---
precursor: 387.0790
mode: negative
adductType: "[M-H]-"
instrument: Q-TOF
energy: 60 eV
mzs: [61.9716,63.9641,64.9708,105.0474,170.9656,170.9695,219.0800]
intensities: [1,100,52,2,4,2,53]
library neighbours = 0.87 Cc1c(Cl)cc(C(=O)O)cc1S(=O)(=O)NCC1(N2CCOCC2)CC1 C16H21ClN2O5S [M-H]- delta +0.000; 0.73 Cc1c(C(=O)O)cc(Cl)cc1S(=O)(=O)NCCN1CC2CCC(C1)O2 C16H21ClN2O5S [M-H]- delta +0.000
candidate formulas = C16H21ClN2O5S (+0.8 ppm), C16H19Cl2FN4O2 (-1.6 ppm), C15H10F6N6 (-2.2 ppm), C11H21ClF4N2O4S (+4.1 ppm); 190 CHNOPSFCl formulas within 10 ppm
formula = C16H21ClN2O5S
rdbe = 7
groups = carboxylic acid, tertiary amine, sulfonamide, benzene ring, piperidine, morpholine, aryl chloride
smiles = OC(=O)c1cc(Cl)cc(S(=O)(=O)N2CCC3OCCN(C)C3C2)c1C
